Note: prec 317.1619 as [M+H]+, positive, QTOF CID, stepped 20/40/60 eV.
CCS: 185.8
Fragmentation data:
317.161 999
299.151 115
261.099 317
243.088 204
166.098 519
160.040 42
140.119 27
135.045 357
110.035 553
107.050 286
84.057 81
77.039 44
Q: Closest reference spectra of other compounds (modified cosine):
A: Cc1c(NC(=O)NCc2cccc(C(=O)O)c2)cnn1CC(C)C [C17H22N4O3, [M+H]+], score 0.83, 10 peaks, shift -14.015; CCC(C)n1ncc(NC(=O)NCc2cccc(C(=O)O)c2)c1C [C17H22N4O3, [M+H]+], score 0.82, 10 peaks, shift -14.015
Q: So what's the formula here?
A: C16H20N4O3
Q: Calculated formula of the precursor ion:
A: C16H21N4O3+
Q: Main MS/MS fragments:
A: 261.099 C12H13N4O3+, 166.098 C8H12N3O+, 135.045 C8H7O2+, 110.035 C4H4N3O+, 107.050 C7H7O+
Q: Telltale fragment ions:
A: 77.039 = phenyl
Q: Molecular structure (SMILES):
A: c1cc(CNC(=O)Nc2cnn(CC(C)C)c2)ccc1C(=O)O
